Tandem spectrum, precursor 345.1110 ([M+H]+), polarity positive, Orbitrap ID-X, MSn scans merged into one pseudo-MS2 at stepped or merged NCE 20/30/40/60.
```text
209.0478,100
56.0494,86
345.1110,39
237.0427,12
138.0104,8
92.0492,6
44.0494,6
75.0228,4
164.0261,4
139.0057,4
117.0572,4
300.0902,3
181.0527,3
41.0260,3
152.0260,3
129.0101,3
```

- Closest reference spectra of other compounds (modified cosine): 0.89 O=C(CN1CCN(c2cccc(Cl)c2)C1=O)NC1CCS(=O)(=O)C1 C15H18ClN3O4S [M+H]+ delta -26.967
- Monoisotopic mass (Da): 344.1040
- Which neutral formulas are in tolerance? C23H17FS (+0.7 ppm), C17H17ClN4O2 (-0.8 ppm), C13H15F3N6S (+1.8 ppm), C13H26FO3PS2 (-2.3 ppm), C11H17F4N4O2P (+3.5 ppm); 45 CHNOPSFCl formulas within 5 ppm
- Which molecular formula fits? C17H17ClN4O2
- Main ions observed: 237.0427 C11H10ClN2O2+; 209.0478 C10H10ClN2O+; 138.0104 C7H5ClN+; 92.0492 C6H6N+; 56.0494 C3H6N+
- Give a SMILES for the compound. O=C(CN1CCN(c2cccc(Cl)c2)C1=O)NCc1cccnc1
